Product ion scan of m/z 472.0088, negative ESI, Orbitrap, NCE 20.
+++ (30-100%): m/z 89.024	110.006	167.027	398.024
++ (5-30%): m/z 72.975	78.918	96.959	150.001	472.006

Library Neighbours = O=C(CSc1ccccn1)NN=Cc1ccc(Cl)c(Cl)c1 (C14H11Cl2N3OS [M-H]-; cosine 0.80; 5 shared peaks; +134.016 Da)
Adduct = [M-H]-
Neutral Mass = 473.0157
Formula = C19H16BrN5O3S
Rdbe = 14
Smiles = C(=O)(CSc1ccccn1)NN=Cc1cccc(OC(=O)c2c(Br)cnn2C)c1
